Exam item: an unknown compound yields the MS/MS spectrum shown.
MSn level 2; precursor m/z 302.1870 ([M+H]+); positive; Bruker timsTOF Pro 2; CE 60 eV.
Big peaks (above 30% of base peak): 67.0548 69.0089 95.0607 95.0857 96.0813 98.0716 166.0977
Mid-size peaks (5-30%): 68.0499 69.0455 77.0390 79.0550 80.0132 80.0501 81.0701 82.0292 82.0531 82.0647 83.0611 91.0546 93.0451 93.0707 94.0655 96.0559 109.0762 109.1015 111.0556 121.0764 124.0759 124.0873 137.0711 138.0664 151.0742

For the [M+H]+ case the neutral comes to 302.1870 - 1.0073 = 301.1797 Da.
Formula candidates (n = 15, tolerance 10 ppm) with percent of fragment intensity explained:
C14H24FN3O3 -1.5 ppm, 100%
C17H23N3O2 +2.3 ppm, 100%
C12H24ClN7 +5.2 ppm, 89%
C10H20FN9O +7.4 ppm, 100%
C14H27N3O2S -8.9 ppm, 100%
Result: C17H23N3O2 (+2.3 ppm, RDBE 8). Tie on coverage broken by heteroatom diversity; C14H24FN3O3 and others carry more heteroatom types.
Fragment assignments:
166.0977 C8H12N3O+, loss of C9H12O
96.0813 C6H10N+, loss of C11H14N2O2
95.0857 C7H11+, loss of C10H13N3O2
69.0089 C2HN2O+, loss of C15H23NO
67.0548 C5H7+, loss of C12H17N3O2
The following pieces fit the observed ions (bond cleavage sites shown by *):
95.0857 *C1CC2CCC1C2
69.0089 *c1noc(*)n1
67.0548 *C1CCC(*)C1
What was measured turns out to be O=C1CC(c2noc(CC3CC4CCC3C4)n2)CN1C1CC1, i.e. C17H23N3O2.
